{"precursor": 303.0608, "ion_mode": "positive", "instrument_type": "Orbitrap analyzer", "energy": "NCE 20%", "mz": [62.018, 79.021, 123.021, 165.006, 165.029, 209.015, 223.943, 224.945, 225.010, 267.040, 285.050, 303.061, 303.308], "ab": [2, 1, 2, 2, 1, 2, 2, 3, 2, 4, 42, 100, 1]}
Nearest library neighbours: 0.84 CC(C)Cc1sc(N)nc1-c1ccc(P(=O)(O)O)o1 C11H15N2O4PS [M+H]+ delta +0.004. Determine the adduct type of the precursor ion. [M+H]+. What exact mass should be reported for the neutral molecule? 302.0539. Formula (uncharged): C14H10N2O6. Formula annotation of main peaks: 285.050 C14H9N2O5+; 267.040 C14H7N2O4+. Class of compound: Organoheterocyclic compounds / Azobenzenes. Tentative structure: O=C(O)c1cc(N=Nc2ccc(O)c(C(=O)O)c2)ccc1O. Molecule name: Olsalazine.
